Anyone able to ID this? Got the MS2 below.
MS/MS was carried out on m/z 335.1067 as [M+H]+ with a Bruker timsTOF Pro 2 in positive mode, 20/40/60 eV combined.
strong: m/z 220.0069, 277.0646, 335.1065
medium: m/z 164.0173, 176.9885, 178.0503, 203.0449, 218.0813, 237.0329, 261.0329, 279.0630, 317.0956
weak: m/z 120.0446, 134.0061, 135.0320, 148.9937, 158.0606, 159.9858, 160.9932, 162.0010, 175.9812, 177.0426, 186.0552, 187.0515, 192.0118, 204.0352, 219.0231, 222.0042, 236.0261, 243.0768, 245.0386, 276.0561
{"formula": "C16H18N2O4S", "name": "methyl 3-(2-hydroxypropyl)-4-oxo-2-(prop-2-en-1-ylsulfanyl)-3,4-dihydroquinazoline-7-carboxylate", "smiles": "C=CCSc1nc2cc(C(=O)OC)ccc2c(=O)n1CC(C)O"}
